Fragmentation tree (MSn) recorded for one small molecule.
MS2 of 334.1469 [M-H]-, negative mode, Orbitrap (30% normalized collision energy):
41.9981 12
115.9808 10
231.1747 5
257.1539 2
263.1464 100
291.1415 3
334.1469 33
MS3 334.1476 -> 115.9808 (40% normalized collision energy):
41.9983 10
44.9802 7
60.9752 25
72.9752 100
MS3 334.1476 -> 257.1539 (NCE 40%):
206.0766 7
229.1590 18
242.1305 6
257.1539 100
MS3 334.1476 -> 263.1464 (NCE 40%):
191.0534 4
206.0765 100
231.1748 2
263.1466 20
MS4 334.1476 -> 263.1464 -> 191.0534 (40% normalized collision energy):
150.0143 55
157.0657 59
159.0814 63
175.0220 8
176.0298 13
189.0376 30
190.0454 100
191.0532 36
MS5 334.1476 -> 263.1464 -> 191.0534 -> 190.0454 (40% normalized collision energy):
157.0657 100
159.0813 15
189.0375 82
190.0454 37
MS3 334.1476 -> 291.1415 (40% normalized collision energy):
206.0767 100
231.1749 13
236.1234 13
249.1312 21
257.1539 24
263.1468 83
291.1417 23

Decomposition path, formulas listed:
C18H24NO3S- -(C15H22O)-> C3H2NO2S-
C18H24NO3S- -(CH3NOS)-> C17H21O2-
C18H24NO3S- -(C2HNO2)-> C16H23OS-
C18H24NO3S- -(CHNO)-> C17H23O2S-
So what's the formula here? C18H25NO3S. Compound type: Benzenoids > Benzene and substituted derivatives > Phenylpropanes. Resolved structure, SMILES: CC(C)(C)c1cc(CC2SC(=O)NC2=O)cc(C(C)(C)C)c1O.
